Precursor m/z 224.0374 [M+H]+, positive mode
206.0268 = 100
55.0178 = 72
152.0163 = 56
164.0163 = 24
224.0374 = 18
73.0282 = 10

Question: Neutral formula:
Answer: C10H9NO3S
Question: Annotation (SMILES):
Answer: c1(=O)c2ccccc2sn1CCC(=O)O
Question: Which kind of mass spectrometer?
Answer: Orbitrap ID-X
Question: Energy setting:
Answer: 20% (normalized)
